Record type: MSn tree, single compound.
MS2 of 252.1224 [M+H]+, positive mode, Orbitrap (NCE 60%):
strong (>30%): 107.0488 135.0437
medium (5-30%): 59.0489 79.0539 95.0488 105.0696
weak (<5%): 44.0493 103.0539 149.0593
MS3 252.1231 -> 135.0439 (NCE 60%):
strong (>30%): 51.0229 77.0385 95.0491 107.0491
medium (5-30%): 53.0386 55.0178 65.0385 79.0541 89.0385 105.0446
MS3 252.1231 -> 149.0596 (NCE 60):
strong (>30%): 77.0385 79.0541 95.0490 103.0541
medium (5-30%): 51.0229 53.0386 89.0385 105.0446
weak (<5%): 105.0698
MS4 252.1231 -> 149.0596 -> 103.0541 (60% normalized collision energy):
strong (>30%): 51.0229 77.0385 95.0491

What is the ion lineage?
C13H18NO4+ -(C5H11NO2)-> C8H7O2+
C13H18NO4+ -(C4H9NO2)-> C9H9O2+ -(CH2O2)-> C8H7+
Formula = C13H17NO4
Smiles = O=C(O)c1ccc(CN(C)C(=O)C(C)OC)cc1
